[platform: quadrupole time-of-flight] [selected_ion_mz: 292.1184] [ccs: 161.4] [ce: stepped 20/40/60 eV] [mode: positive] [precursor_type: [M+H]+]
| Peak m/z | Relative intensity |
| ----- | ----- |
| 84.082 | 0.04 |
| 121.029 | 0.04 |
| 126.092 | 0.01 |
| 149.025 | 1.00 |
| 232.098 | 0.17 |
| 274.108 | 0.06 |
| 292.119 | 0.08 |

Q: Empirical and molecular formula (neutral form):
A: C15H17NO5
Q: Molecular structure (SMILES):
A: O=C(O)CC1CCCCN1C(=O)c1cccc2c1OCO2
